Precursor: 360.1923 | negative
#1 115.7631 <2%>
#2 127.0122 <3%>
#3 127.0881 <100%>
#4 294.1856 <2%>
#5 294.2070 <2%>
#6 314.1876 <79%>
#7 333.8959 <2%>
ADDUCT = [M+HCOO]-
NEUTRAL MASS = 315.1947
CANDIDATE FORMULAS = C18H25N3O2 (-1.8 ppm), C10H27ClFN7O (-2.8 ppm), C16H30NO3P (-7.1 ppm); 18 CHNOPSFCl formulas within 10 ppm
FORMULA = C18H25N3O2
FRAGMENTS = 314.1876 C18H24N3O2-, 127.0881 C6H11N2O-
NEUTRAL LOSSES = CH2O2 (formic acid from the adduct) to 314.1876
SMILES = Cc1ccc(C2CC2NC(=O)N2CCC(C(N)=O)CC2)cc1C
INSTRUMENT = Bruker timsTOF Pro 2
COLLISION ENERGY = 20/40/60 eV combined
CCS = 195.6
